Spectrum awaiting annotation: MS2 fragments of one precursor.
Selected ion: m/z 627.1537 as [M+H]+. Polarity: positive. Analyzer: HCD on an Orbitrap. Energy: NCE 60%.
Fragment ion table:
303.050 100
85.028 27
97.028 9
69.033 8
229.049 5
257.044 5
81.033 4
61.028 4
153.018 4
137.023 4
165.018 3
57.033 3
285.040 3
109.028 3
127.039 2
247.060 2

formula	C27H30O17
groups	phenol; alcohol; glycoside; benzene ring
smiles	OC1C(Oc2c(-c3ccc(O)c(O)c3)oc3cc(O)cc(O)c3c2=O)OC(COC2OC(CO)C(O)C(O)C2O)C(O)C1O
name	Quercetin 3-gentiobioside
reported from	Vicia faba, Vachellia tortilis, Arnica viscosa and 19 more
